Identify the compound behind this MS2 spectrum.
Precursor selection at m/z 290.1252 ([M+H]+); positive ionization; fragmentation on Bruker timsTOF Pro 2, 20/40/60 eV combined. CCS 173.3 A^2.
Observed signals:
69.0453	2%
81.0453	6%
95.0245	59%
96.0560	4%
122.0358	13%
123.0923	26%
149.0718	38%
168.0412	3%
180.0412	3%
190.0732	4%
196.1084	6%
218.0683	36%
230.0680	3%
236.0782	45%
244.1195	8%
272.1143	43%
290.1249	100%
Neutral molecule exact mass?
289.1175
PRECURSOR_FORMULA:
C13H16N5O3+
Major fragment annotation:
272.1143 C13H14N5O2+; 236.0782 C9H10N5O3+; 95.0245 C4H3N2O+
Fragment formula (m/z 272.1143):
C13H14N5O2+
What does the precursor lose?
H2O (water) to 272.1143
What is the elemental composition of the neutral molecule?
C13H15N5O3
Degrees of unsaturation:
9
Substructure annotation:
carboxylic acid; amide; pyrazole
Propose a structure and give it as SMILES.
C1CC1Cn1cc(C(=O)Nc2ccn(CC(=O)O)n2)cn1
